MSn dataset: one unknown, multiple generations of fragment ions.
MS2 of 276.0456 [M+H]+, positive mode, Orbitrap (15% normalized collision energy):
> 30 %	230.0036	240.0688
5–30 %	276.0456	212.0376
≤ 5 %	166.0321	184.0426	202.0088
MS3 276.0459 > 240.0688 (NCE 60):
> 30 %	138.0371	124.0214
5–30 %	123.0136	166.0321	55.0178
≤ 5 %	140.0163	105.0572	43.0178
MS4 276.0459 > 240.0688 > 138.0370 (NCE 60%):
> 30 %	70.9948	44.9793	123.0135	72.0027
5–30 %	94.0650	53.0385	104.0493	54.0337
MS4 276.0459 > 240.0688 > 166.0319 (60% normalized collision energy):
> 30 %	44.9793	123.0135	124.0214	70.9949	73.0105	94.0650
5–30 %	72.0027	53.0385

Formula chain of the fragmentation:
C11H15ClNO3S+ -(ClH)-> C11H14NO3S+ -(C4H6O3)-> C7H8NS+
C11H15ClNO3S+ -(ClH)-> C11H14NO3S+ -(C3H6O2)-> C8H8NOS+
Formula	C11H14ClNO3S
Smiles	CCOC(=O)C(=C(O)C(C)Cl)c1nc(C)cs1
